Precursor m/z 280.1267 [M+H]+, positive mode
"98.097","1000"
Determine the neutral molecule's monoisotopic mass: 279.1183. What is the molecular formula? C14H15F2N3O. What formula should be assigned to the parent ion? C14H16F2N3O+. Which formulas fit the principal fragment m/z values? 98.097 C6H12N+. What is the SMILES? CN1CCCCC1c1nc(-c2ccc(F)c(F)c2)no1. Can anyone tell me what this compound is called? (2S)-2-[3-(3,4-difluorophenyl)-1,2,4-oxadiazol-5-yl]-1-methylpiperidine. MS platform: Bruker timsTOF Pro 2. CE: 20 eV. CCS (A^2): 166.8.
